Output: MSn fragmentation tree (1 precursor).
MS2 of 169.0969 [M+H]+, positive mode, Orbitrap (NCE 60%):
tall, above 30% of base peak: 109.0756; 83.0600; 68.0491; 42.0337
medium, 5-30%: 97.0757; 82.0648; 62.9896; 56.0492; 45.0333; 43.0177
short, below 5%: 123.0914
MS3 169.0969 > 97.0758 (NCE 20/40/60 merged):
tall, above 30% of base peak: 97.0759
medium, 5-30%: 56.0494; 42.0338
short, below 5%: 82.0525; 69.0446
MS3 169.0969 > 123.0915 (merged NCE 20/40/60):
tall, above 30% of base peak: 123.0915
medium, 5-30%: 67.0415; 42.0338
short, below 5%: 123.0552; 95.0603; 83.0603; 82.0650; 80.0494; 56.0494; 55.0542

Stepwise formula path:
C8H13N2O2+ -(C3H4O2)-> C5H9N2+
C8H13N2O2+ -(CH2O2)-> C7H11N2+
formula: C8H12N2O2
name: 3-(1-methyl-1H-pyrazol-4-yl)butanoic acid
smiles: CC(CC(=O)O)c1cnn(C)c1
